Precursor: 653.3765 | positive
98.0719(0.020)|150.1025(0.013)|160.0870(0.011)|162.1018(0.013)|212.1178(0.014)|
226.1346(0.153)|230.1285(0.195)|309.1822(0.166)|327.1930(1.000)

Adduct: [2M+H]+
Formula: C17H22N6O
Precursor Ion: C34H45N12O2+
Fragments: 327.1930 C17H23N6O+, 309.1822 C17H21N6+, 230.1285 C13H16N3O+, 226.1346 C14H16N3+
Rdbe: 10
Groups: alcohol, nitrile, pyridine, piperidine
Smiles: c1(N2CCCC(O)(Cc3nncn3C)C2)nc(C)cc(C)c1C#N
Instrument: Bruker timsTOF Pro 2
Collision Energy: 20/40/60 eV combined
Ccs: 240.8
